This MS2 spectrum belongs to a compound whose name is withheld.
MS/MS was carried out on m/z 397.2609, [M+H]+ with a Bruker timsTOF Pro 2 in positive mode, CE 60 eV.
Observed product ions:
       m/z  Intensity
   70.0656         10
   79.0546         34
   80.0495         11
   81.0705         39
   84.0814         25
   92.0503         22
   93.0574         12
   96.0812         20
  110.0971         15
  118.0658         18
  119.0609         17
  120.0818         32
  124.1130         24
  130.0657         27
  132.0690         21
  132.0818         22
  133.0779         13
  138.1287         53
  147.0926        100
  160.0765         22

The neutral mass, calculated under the [M+H]+ assumption, is 397.2609 - 1.0073 = 396.2536 Da.
Formula: C23H32N4O2, +2.8 ppm, RDBE 10 (one of 44 candidates at 10 ppm).
Candidate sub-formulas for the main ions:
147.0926 C9H11N2+, loss of C14H22N2O2
138.1287 C9H16N+, loss of C14H17N3O2
132.0818 C9H10N+, loss of C14H23N3O2
130.0657 C9H8N+, loss of C14H25N3O2
124.1130 C8H14N+, loss of C15H19N3O2
120.0818 C8H10N+, loss of C15H23N3O2
84.0814 C5H10N+, loss of C18H23N3O2; tetrahydropyridinium (piperidine type)
81.0705 C6H9+, loss of C17H24N4O2
79.0546 C6H7+, loss of C17H26N4O2
Structure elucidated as O=C(NCC1CCCCN1C1CC1)C1CCC(=O)N(C2CC2)C1c1ccncc1; its formula is C23H32N4O2.
